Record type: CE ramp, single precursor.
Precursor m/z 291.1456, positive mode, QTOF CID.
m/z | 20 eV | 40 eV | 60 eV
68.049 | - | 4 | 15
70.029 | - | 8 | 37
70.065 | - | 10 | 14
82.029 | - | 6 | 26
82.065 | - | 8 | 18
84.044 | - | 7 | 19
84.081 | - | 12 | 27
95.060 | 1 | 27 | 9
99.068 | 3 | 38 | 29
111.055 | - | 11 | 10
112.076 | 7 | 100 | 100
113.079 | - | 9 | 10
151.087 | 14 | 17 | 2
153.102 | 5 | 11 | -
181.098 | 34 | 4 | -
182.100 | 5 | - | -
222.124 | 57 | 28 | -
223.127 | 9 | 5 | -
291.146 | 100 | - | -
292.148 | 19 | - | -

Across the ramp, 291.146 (C14H19N4O3+) is the base peak at the low end and 112.076 (C6H10NO+) at the high end.
Adduct: [M+H]+
Fragments: 222.124 C11H16N3O2+; 181.098 C9H13N2O2+; 153.102 C8H13N2O+; 151.087 C8H11N2O+; 112.076 C6H10NO+; 111.055 C5H7N2O+; 95.060 C5H7N2+; 84.081 C5H10N+
Formula: C14H18N4O3
Name: (2R,6R)-2-(3-cyclopropyl-1,2,4-oxadiazol-5-yl)-6-methyl-4-[(1,2-oxazol-3-yl)methyl]morpholine
Smiles: CC1CN(Cc2ccon2)CC(c2nc(C3CC3)no2)O1
